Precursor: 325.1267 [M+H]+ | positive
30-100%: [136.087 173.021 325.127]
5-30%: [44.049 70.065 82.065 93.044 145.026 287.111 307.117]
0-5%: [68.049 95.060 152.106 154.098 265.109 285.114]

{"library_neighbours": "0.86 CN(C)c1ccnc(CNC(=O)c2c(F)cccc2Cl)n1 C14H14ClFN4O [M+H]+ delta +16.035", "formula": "C15H15F3N4O", "fragments": "307.117 C15H14F3N4+; 287.111 C15H13F2N4+; 173.021 C8H4F3O+; 145.026 C7H4F3+; 136.087 C7H10N3+", "smiles": "CN(C)c1ccnc(CNC(=O)c2ccccc2C(F)(F)F)n1", "instrument": "Orbitrap ID-X", "collision_energy": "merged NCE 20/45/60"}
